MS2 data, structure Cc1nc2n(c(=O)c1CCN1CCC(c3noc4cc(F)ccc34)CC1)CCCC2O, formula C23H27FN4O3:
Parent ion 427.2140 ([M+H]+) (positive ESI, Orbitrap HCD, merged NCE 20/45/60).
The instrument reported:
[69.033]=10 [C4H5O+]
[82.065]=4 [C5H8N+]
[98.060]=2
[110.060]=34
[179.082]=2 [C9H11N2O2+]
[207.113]=100 [C11H15N2O2+]
[427.214]=12 [C23H28FN4O3+]
